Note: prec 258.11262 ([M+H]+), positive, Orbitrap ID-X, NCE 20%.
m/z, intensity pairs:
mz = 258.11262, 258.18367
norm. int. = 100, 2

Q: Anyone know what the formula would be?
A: C15H15NO3
Q: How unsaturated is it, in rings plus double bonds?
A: 9
Q: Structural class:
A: Quinolines and derivatives / Quinolones and derivatives
Q: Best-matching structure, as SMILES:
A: COc1ccc2[nH]c(=O)c3c(c2c1)OC(C)(C)C=C3
Q: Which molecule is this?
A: Haplamine
